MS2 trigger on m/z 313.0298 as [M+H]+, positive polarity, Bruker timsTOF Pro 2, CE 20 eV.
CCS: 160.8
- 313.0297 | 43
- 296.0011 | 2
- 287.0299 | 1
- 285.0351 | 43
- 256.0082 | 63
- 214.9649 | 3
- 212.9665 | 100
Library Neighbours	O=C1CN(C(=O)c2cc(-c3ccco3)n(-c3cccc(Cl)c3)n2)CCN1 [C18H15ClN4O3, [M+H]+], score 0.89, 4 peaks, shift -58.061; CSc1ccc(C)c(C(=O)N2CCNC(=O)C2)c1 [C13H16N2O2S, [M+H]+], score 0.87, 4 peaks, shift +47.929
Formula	C11H13BrN4O2
Smiles	O=C1CN(C(=O)c2[nH]nc(C3CC3)c2Br)CCN1
